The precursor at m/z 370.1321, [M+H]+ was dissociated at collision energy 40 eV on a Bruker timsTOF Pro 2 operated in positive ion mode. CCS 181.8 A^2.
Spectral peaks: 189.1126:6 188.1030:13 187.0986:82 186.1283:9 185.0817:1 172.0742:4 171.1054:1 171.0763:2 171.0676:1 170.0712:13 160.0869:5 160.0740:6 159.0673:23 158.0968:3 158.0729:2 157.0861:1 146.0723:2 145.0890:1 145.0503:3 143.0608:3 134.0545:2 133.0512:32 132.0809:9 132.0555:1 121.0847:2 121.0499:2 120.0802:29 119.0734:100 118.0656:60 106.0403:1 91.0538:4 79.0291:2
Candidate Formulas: C12H21ClF5N3O2 (+1.6 ppm), C18H19N5O2S (-3.0 ppm), C10H20FN7O5S (+4.8 ppm), C18H19ClF3N3 (+7.8 ppm), C16H15F4N5O (+9.6 ppm); 93 CHNOPSFCl formulas within 10 ppm
Formula: C18H19N5O2S
Diagnostic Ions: 91.0538 = benzyl/tropylium
Groups: aniline nitrogen, nitrile, sulfonamide, benzene ring, piperidine
Smiles: N1(c2nccnc2C#N)CCCC(S(=O)(=O)N2CCc3ccccc32)C1
